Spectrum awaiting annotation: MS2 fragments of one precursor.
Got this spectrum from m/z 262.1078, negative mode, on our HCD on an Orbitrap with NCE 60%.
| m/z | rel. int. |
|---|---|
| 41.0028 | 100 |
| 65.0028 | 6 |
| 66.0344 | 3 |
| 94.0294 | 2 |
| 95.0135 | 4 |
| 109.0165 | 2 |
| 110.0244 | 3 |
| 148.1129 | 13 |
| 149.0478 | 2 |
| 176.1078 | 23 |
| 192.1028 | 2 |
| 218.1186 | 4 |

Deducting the [M-H]- adduct from the precursor gives 262.1078 + 1.0073 = 263.1151 Da.
8 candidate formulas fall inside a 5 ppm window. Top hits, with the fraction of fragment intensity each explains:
C8H18N5O3P +1.3 ppm, 98%
C14H17NO4 -2.6 ppm, 100%
C7H14FN7O3 +3.3 ppm, 98%
Fragment-based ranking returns C14H17NO4; error = -2.6 ppm, RDBE = 7.
Taking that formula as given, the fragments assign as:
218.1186 C13H16NO2-, loss of carbon dioxide (CO2)
176.1078 C11H14NO-, loss of C3H2O3
148.1129 C10H14N-, loss of C4H2O4
110.0244 C5H4NO2-, loss of C9H12O2
95.0135 C5H3O2-, loss of C9H13NO2
65.0028 C4HO-, loss of C10H15NO3
41.0028 C2HO-, loss of C12H15NO3
Likely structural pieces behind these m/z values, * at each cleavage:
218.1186 *c1ccc(C(=O)N2CC3CCCCC3C2)o1
65.0028 *c1ccc(*)o1
Formula C14H17NO4 - structure O=C(O)c1ccc(C(=O)N2CC3CCCCC3C2)o1.
